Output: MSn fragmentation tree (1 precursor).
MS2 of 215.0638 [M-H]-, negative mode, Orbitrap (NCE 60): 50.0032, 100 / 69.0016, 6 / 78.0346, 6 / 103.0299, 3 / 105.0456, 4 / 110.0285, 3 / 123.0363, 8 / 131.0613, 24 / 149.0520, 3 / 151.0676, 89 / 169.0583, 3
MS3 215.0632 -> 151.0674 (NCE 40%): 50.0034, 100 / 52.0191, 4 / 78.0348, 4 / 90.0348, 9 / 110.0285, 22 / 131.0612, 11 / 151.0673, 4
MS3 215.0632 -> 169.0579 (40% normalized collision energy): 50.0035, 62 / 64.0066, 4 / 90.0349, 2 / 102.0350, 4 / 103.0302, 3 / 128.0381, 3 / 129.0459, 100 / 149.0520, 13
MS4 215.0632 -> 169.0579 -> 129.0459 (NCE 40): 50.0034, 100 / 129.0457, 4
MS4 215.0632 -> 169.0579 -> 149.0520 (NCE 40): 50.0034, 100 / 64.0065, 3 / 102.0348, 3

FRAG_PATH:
C9H9F2N2O2- -(CHFO2)-> C8H8FN2-
C9H9F2N2O2- -(CH2O2)-> C8H7F2N2- -(F2H2)-> C8H5N2-
C9H9F2N2O2- -(CH2O2)-> C8H7F2N2- -(FH)-> C8H6FN2-
Question: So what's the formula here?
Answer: C9H10F2N2O2
Question: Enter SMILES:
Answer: O=C(O)c1c(C(F)F)nc2n1CCCC2
